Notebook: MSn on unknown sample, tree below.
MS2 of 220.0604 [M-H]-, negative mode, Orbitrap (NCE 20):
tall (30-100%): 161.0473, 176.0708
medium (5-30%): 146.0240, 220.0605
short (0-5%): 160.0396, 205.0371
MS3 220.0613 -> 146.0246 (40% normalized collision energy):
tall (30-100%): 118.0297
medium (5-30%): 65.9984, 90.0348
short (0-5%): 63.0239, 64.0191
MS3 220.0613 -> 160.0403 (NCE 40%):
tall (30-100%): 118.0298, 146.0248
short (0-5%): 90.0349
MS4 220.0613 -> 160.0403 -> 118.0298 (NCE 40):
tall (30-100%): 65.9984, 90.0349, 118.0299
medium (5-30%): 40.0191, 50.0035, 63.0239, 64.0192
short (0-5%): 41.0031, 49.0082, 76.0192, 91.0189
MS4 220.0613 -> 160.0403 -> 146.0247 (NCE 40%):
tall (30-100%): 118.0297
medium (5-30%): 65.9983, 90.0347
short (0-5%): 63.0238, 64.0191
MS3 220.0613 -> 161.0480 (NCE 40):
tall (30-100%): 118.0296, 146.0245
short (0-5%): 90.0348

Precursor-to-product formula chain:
C11H10NO4- -(C3H6O2)-> C8H4NO2-
C11H10NO4- -(C2H4O2)-> C9H6NO2- -(C2H2O)-> C7H4NO-
C11H10NO4- -(C2H4O2)-> C9H6NO2- -(CH2)-> C8H4NO2-
C11H10NO4- -(C2H3O2)-> C9H7NO2-
formula: C11H11NO4
smiles: C(=O)(O)c1cc2cc(OC)c(OC)cc2[nH]1
